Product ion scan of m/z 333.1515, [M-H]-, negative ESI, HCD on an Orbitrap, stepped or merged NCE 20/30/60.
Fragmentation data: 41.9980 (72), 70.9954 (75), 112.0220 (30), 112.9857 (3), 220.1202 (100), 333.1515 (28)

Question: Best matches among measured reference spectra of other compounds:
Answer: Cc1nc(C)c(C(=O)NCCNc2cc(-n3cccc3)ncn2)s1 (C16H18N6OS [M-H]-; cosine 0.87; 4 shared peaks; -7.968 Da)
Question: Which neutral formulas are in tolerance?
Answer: C20H19FN4 (-1.8 ppm), C19H23FO4 (+2.2 ppm), C15H22N6OS (+3.6 ppm); 22 CHNOPSFCl formulas within 5 ppm
Question: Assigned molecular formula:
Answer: C15H22N6OS
Question: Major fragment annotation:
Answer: 220.1202 C10H14N5O-; 112.0220 C5H6NS-; 41.9980 CNO-
Question: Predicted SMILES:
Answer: n1c(NCCNC(=O)c2sc(C)nc2C)cc(NCC)nc1C
